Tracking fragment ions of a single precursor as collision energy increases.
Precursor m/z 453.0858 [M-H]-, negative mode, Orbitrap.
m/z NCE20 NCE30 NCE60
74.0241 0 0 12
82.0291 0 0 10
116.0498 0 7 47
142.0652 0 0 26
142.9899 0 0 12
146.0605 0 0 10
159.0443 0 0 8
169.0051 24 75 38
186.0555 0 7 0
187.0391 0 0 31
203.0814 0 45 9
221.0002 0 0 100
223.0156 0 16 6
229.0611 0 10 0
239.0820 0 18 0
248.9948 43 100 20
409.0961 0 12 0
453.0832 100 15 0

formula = C23H19ClN2O6
smiles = c1(Cl)cc2c(C)c(CC(=O)NC(Cc3c[nH]c4ccccc34)C(=O)O)c(=O)oc2cc1O
